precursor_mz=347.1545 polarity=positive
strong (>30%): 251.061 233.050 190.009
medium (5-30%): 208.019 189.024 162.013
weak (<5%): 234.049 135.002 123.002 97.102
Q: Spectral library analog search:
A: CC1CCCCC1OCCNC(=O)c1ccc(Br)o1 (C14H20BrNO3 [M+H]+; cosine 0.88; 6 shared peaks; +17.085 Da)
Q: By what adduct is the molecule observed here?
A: [M+H]+
Q: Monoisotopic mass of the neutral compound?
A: 346.1463
Q: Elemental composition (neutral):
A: C17H22N4O2S
Q: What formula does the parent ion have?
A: C17H23N4O2S+
Q: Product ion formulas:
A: 251.061 C10H11N4O2S+, 233.050 C10H9N4OS+, 190.009 C8H4N3OS+, 189.024 C8H5N4S+, 162.013 C7H4N3S+, 135.002 C6H3N2S+, 97.102 C7H13+
Q: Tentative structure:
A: CC1CCCCC1OCCNC(=O)c1csc(-c2cnccn2)n1
Q: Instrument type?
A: Bruker timsTOF Pro 2
Q: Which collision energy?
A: stepped 20/40/60 eV
Q: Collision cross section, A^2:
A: 188.3
